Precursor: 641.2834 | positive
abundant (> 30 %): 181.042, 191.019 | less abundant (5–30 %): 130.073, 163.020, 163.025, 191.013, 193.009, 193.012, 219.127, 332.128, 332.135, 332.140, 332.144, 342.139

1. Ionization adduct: [2M+Na]+
2. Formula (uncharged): C18H19N3O2
3. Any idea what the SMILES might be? Cc1ccc(-c2cnc(Cn3ncc4c3CC(O)CC4)o2)cc1
4. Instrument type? Bruker timsTOF Pro 2
5. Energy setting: 60 eV
6. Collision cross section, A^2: 249.5
